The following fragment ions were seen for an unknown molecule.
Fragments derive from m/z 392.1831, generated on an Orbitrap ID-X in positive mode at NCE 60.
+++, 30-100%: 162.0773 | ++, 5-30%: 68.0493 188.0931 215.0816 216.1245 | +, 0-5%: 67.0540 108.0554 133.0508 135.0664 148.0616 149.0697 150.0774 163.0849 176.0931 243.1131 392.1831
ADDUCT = [M+H]+
FORMULA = C20H21N7O2
NAME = 1-[1-(7-methyl-7H-purin-6-yl)piperidin-4-yl]-3-phenylimidazolidine-2,4-dione
SMILES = Cn1cnc2ncnc(N3CCC(N4CC(=O)N(c5ccccc5)C4=O)CC3)c21
